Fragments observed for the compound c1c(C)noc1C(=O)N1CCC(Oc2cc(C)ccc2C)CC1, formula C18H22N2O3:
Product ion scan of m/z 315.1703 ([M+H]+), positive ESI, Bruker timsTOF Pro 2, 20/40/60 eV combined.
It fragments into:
High [>30%]: 193.0979,110.0240,82.0290
Mid [5-30%]: 139.0510,84.0809
Low [<5%]: 123.0808,315.1708
